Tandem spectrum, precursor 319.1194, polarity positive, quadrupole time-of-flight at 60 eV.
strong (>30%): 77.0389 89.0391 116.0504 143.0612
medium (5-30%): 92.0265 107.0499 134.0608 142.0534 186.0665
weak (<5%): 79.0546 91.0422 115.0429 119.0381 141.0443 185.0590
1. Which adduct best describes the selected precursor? [M+H]+
2. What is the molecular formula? C18H14N4O2
3. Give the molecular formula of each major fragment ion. 107.0499 C7H7O+; 89.0391 C7H5+; 77.0389 C6H5+
4. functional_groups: methoxy; benzene ring; pyrimidine
5. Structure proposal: COc1ccc(-c2nn3cnc4c(C)cccc4c3nc2=O)cc1
